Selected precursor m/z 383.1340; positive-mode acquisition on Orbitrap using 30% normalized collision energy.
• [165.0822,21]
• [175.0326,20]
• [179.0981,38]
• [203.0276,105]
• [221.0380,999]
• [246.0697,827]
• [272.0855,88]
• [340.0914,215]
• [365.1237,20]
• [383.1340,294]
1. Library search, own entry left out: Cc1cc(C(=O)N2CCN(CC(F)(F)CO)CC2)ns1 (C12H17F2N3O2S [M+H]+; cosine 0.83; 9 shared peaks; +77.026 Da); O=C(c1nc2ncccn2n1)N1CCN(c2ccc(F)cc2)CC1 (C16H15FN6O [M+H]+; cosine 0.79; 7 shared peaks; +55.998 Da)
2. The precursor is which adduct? [M+H]+
3. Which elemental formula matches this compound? C20H19FN4OS
4. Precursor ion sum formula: C20H20FN4OS+
5. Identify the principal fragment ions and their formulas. 340.0914 C18H15FN3OS+; 272.0855 C14H14N3OS+; 246.0697 C12H12N3OS+; 203.0276 C10H7N2OS+; 179.0981 C10H12FN2+
6. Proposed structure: O=C(c1csc(Nc2ccccc2)n1)N1CCN(c2ccccc2F)CC1
